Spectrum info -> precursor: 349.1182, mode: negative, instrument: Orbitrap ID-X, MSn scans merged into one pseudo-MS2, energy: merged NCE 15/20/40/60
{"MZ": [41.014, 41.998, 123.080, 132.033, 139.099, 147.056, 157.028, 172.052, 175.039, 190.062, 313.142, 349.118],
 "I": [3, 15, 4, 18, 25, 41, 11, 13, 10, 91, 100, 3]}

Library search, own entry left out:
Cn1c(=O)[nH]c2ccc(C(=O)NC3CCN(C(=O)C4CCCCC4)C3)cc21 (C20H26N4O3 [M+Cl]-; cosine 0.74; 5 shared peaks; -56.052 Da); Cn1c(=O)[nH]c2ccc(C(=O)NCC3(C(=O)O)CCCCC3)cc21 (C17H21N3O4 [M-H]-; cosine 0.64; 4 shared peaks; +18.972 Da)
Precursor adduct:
[M+Cl]-
Give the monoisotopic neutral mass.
314.1491
Formulas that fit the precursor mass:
C15H18N6O2 (-1.0 ppm), C17H21F3O2 (-1.8 ppm), C10H18F4N6O (+3.1 ppm); 18 CHNOPSFCl formulas within 5 ppm
Neutral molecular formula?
C15H18N6O2
Proposed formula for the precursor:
C15H18ClN6O2-
Losses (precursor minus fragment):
ClH (hydrogen chloride) to 313.142
What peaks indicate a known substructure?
41.998 = cyanate
Which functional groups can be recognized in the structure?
amide, benzene ring, imidazole
Structural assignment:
CC(C)c1n[nH]c(CNC(=O)c2ccc3[nH]c(=O)n(C)c3c2)n1
